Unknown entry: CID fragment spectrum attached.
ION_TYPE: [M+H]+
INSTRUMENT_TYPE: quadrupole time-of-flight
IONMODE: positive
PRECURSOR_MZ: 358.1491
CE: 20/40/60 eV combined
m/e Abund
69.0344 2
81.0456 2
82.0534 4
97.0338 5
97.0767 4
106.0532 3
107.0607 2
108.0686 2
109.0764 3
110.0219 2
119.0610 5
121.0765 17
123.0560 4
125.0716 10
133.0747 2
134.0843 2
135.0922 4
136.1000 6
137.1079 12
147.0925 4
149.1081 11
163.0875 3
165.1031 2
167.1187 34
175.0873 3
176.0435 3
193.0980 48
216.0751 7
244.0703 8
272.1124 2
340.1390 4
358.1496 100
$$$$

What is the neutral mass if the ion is [M+H]+? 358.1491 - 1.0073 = 357.1418 Da.
Of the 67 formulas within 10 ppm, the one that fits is C15H18F3N5O2 (+1.6 ppm, RDBE 8).
Explained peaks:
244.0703 C10H9F3N3O+, loss of C5H10N2O
216.0751 C9H9F3N3+, loss of C6H10N2O2
193.0980 C10H13N2O2+, loss of C5H6F3N3
137.1079 C8H13N2+, loss of C7H6F3N3O2
121.0765 C7H9N2+, loss of C8H10F3N3O2
Structure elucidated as CCn1ccnc1C1OCCC1C(=O)Nc1cnn(CC(F)(F)F)c1; its formula is C15H18F3N5O2.
